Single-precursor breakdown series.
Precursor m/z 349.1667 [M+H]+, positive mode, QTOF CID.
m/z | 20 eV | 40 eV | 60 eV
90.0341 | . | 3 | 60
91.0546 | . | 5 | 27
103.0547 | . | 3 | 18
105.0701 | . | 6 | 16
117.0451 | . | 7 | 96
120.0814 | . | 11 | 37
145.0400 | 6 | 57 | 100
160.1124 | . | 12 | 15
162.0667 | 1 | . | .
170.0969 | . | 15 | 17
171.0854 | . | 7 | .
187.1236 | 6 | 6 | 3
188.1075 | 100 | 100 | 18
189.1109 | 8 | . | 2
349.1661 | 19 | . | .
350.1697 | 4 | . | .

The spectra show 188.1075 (C12H14NO+) as the strongest signal at low energy, with 145.0400 (C8H5N2O+) taking its place at high energy.
Fragments	188.1075 C12H14NO+, 170.0969 C12H12N+, 160.1124 C11H14N+, 145.0400 C8H5N2O+, 120.0814 C8H10N+, 117.0451 C7H5N2+, 105.0701 C8H9+, 103.0547 C8H7+
Formula	C20H20N4O2
Smiles	O=C(NC(CN1CCCC1=O)c1ccccc1)c1cccc2cn[nH]c12
